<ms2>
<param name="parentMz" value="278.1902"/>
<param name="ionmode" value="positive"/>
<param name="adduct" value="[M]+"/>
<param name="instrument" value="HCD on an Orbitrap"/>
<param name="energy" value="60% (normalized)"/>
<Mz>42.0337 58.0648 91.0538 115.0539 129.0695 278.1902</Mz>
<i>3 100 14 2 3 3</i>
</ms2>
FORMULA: C20H24N+
FRAGMENTS: 129.0695 C10H9+, 58.0648 C3H8N+
SMILES: C[N+]1(C)CCC(=C(c2ccccc2)c2ccccc2)CC1
NAME: Diphemanil
